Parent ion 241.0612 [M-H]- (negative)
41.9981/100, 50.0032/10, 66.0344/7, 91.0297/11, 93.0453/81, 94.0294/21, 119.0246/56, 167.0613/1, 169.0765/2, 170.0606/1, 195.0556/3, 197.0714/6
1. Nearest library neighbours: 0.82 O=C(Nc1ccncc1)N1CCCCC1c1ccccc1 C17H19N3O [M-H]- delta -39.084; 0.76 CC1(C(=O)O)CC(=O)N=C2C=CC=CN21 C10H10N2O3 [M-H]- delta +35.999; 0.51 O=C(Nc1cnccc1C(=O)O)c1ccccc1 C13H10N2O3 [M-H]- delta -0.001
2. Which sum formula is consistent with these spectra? C13H10N2O3
3. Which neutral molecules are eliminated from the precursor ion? CO2 (carbon dioxide) to 197.0714
4. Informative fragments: 41.9981 = cyanate
5. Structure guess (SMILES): c1cccc(NC(=O)c2ccccc2C(=O)O)n1
6. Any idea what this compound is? 2-[(pyridin-2-yl)carbamoyl]benzoic acid
7. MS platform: Orbitrap ID-X
8. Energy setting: NCE 60%
